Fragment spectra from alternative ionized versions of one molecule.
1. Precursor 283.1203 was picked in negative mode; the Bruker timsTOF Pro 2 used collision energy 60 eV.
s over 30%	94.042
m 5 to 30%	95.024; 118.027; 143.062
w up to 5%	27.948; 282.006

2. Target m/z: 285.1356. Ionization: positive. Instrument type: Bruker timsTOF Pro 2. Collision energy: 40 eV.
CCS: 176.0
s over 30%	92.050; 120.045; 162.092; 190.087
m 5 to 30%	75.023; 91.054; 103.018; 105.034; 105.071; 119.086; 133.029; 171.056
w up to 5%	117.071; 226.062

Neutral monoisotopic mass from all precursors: 284.1276 from 283.1203 as [M-H]-; 284.1283 from 285.1356 as [M+H]+.
Empirical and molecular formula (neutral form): C15H16N4O2. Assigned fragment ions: from the [M+H]+ precursor, 190.087 C11H12NO2+, 162.092 C10H12NO+, 133.029 C8H5O2+, 120.045 C7H6NO+, 92.050 C6H6N+. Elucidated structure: CCCNC(=O)c1cccc(C(=O)Nc2cnccn2)c1.
